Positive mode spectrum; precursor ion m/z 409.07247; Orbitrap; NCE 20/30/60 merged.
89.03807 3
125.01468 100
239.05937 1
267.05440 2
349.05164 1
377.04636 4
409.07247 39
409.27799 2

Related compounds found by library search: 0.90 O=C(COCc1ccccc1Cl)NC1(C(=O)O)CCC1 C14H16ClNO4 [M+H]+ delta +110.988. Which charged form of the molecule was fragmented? [M+H]+. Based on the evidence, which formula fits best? C17H17ClN4O4S. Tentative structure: COC(=O)C(C)Sc1nc2c(c(=O)[nH]c(=O)n2C)n1Cc1ccccc1Cl.
